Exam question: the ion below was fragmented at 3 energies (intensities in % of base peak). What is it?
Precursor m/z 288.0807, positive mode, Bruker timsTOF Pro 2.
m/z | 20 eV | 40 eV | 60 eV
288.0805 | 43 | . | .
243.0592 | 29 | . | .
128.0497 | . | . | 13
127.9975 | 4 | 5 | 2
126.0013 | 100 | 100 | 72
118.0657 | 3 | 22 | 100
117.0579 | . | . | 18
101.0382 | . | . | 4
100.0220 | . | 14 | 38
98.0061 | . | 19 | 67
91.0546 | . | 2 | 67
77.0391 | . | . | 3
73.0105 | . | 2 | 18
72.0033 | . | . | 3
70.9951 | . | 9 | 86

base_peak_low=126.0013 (C5H4NOS+); base_peak_high=118.0657 (C8H8N+)
Q: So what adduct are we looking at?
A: [M+H]+
Q: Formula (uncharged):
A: C14H13N3O2S
Q: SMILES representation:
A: Cc1ncsc1C(=O)N1c2ccccc2CC1C(N)=O
